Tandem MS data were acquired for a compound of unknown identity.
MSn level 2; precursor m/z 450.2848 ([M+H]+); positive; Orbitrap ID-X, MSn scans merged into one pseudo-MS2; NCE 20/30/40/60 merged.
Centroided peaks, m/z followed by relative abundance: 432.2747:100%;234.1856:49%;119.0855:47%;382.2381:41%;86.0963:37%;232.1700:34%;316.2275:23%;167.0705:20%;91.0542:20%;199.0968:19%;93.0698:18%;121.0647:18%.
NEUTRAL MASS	449.2777
FRAGMENTS	432.2747 C25H38NO5+, 382.2381 C24H32NO3+, 316.2275 C20H30NO2+, 234.1856 C15H24NO+, 232.1700 C15H22NO+, 167.0705 C9H11O3+, 119.0855 C9H11+, 86.0963 C5H12N+
FORMULA	C25H39NO6
RDBE	7
CLASS	Organoheterocyclic compounds > Isoindoles and derivatives > Isoindolines
NP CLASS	Alkaloids > Pseudoalkaloids
NAME	Amiaspochalasin I
SMILES	COC(=O)C=CC(O)C(O)CCC(C)=CC1C=C(C)C(C)C2C(CC(C)C)NC(=O)C12O
